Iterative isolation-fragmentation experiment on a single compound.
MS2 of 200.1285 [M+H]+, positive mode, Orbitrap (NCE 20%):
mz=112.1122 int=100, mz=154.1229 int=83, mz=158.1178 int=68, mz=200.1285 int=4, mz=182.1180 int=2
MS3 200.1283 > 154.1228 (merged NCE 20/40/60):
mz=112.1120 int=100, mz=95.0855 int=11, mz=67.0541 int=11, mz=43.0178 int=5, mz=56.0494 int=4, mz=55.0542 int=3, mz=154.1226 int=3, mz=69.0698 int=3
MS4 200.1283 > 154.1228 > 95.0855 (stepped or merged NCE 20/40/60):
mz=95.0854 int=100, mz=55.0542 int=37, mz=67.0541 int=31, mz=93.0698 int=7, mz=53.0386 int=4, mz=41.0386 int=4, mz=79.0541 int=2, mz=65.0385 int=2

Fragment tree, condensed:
C10H18NO3+ -(CH2O2)-> C9H16NO+ -(C2H5NO)-> C7H11+
formula: C10H17NO3
smiles: CC(=O)NC1(C(=O)O)CCCCCC1
